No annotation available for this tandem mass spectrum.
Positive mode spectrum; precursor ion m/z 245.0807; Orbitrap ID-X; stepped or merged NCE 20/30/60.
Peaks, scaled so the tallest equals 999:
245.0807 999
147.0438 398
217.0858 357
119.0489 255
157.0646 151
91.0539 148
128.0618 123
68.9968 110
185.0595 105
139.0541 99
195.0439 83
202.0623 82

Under [M+H]+, neutral M equals 245.0807 - 1.0073 = 244.0734 Da.
We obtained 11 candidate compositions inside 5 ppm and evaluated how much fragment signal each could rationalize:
C14H12O4 -0.6 ppm, 96%
C6H14ClFN4O3 -1.7 ppm, 57%
C8H13N4O3P +3.7 ppm, 71%
Assigned: C14H12O4; ppm error -0.6; rings + double bonds 9.
Explained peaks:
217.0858 C13H13O3+, loss of carbon monoxide (CO)
202.0623 C12H10O3+, loss of C2H3O
195.0439 C13H7O2+, loss of CH6O2
185.0595 C12H9O2+, loss of C2H4O2
119.0489 C8H7O+, loss of C6H6O3
91.0539 C7H7+, loss of C7H6O4; benzyl/tropylium
Parts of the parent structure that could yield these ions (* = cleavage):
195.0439 *c1ccc(C=Cc2cc(*)cc(=O)o2)cc1
119.0489 *C=Cc1ccc(O)cc1
NP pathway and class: Shikimates and Phenylpropanoids / Styrylpyrones / Kavalactones and derivatives
Usual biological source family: Zingiberaceae
Solution: 6-[2-(4-Hydroxyphenyl)ethenyl]-4-methoxypyran-2-one (C14H12O4), SMILES COc1cc(C=Cc2ccc(O)cc2)oc(=O)c1.
